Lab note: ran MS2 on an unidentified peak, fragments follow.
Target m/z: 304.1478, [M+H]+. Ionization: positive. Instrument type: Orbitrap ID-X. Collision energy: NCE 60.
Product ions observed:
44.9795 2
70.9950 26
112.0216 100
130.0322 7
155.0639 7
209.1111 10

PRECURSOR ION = C16H22N3OS+
FRAGMENTS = 209.1111 C11H17N2S+; 155.0639 C7H11N2S+; 112.0216 C5H6NS+
FORMULA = C16H21N3OS
SMILES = Cc1nc(CN2CCCC(COc3ccncc3)C2)cs1
